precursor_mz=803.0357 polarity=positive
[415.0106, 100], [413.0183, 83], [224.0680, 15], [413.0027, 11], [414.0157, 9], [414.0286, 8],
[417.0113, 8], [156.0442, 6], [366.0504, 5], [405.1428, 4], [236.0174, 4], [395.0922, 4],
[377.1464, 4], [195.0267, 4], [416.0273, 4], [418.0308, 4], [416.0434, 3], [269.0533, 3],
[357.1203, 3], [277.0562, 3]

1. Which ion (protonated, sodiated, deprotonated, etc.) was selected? [2M+Na]+
2. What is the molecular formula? C14H19BrN2O4S
3. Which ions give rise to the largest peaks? 224.0680 C12H11NNaO2+
4. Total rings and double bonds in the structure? 6
5. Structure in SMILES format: CC1CN(C(=O)c2ccc(Br)c(S(=O)(=O)N(C)C)c2)CCO1
6. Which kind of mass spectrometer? Bruker timsTOF Pro 2
7. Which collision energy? 20/40/60 eV combined
